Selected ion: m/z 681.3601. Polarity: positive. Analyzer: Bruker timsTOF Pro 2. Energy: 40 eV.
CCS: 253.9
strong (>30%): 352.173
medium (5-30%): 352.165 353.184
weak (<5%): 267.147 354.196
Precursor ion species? [2M+Na]+. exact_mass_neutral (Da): 329.1852. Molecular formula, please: C17H23N5O2. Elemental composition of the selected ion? C34H46N10NaO4+. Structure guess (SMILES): Cc1cccc(CNC(=O)CN2CCC(O)(Cn3ccnn3)C2)c1.
